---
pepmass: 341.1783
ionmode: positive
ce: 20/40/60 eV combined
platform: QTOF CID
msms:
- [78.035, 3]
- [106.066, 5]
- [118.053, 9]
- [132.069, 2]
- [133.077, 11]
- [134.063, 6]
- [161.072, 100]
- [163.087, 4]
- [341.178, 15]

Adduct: [M+H]+
Formula: C19H21FN4O
Fragments: 163.087 C9H11N2O+, 161.072 C9H9N2O+
Smiles: c1cc(NC2CC2)ncc1C(=O)Nc1c(F)cccc1N1CCCC1
